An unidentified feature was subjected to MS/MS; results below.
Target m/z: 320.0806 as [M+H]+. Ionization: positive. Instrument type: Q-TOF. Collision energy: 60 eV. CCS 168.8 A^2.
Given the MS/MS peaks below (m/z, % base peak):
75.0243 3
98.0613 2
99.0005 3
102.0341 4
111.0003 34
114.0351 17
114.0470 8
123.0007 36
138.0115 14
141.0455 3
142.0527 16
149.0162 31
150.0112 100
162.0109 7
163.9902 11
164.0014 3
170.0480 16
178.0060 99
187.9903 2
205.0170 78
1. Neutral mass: 319.0724
2. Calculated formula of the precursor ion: C15H15ClN3O3+
3. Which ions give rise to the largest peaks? 205.0170 C10H6ClN2O+; 162.0109 C9H5ClN+; 142.0527 C9H6N2+; 111.0003 C6H4Cl+
4. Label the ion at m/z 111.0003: C6H4Cl+
5. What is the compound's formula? C15H14ClN3O3
6. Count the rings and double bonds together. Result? 10
7. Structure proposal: O=C(O)C1CCN(C(=O)c2c[nH]nc2-c2ccccc2Cl)C1
